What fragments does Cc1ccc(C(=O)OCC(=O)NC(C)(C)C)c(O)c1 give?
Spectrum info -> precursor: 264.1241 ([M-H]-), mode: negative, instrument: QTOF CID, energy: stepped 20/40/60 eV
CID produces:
92.0270:75[C6H4O-] 106.0428:73[C7H6O-] 107.0503:999[C7H7O-] 130.0873:38[C6H12NO2-] 151.0402:967[C8H7O3-] 165.0556:31[C9H9O3-] 206.1187:250[C12H16NO2-] 264.1250:176[C14H18NO4-]
CCS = 163.5
